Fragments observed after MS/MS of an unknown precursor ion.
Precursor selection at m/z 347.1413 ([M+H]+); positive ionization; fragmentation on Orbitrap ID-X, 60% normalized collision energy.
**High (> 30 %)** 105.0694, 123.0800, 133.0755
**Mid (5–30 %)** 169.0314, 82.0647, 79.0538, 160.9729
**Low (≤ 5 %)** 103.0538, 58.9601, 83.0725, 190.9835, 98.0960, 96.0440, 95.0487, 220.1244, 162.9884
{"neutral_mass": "346.1351", "precursor_ion": "C18H23N2O3S+", "fragments": "169.0314 C8H9O2S+; 133.0755 C8H9N2+; 105.0694 C8H9+; 103.0538 C8H7+; 82.0647 C5H8N+", "formula": "C18H22N2O3S", "rdbe": "9", "smiles": "Cc1ccc(S(=O)(=O)N2CCCC(Oc3ccncc3)C2)c(C)c1"}
